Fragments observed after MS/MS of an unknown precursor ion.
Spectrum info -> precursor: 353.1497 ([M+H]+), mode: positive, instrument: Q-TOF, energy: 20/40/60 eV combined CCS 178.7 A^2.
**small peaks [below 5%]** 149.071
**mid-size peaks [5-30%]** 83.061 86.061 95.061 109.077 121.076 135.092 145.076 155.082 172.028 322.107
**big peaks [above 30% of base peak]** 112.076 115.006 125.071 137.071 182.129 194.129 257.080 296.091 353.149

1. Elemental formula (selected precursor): C15H22ClN6O2+
2. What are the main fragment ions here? 296.091 C12H15ClN5O2+, 257.080 C10H14ClN4O2+, 194.129 C10H16N3O+, 182.129 C9H16N3O+, 137.071 C7H9N2O+, 125.071 C6H9N2O+, 115.006 C4H4ClN2+, 112.076 C6H10NO+
3. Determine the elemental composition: C15H21ClN6O2
4. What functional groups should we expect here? amide; tertiary amine; morpholine; pyrazole; aryl chloride
5. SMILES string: CN1CCOC(CNC(=O)Cn2cc(Cl)cn2)C1c1ccnn1C
